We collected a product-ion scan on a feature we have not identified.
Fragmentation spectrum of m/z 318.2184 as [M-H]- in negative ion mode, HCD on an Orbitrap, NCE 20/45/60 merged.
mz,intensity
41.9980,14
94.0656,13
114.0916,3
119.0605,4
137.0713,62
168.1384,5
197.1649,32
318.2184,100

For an [M-H]- ion, the uncharged species has mass 318.2184 + 1.0073 = 319.2257 Da.
5 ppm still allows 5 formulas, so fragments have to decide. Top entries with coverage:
C18H29N3O2 -0.9 ppm, 100%
C13H30ClN7 +1.7 ppm, 56%
C11H29N9S -3.1 ppm, 9%
C11H26FN9O +3.9 ppm, 97%
C15H30FN3O3 -4.5 ppm, 50%
Highest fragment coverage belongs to C18H29N3O2, which deviates by -0.9 ppm and has RDBE 6.
Proposed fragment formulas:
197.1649 C11H21N2O-, loss of C7H7NO
168.1384 C10H18NO-, loss of C8H10N2O
137.0713 C7H9N2O-, loss of C11H19NO
94.0656 C6H8N-, loss of C12H20N2O2
41.9980 CNO-, loss of C17H28N2O; cyanate
Assign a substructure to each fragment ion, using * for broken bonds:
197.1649 *N1CCC(CC(=O)NCCCC)CC1
137.0713 *N(*)C(=O)c1[nH]c(C)cc1C
94.0656 *c1[nH]c(C)cc1C
All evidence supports C18H29N3O2 with the connectivity CCCCNC(=O)CC1CCN(C(=O)c2[nH]c(C)cc2C)CC1.
